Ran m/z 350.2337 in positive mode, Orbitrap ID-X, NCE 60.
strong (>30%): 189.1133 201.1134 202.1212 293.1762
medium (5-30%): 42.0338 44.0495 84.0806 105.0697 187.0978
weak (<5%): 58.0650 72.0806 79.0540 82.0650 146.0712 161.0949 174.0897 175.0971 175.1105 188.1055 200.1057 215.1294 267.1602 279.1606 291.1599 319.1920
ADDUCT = [M+H]+
FORMULA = C21H27N5
GROUPS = tertiary amine, benzene ring, piperazine, pyrimidine
SMILES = Cc1c(C)n(CCc2ccccc2)c2ncnc(N3CCN(C)CC3)c12
NAME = 5,6-dimethyl-4-(4-methyl-1-piperazinyl)-7-(2-phenylethyl)-7H-pyrrolo[2,3-d]pyrimidine
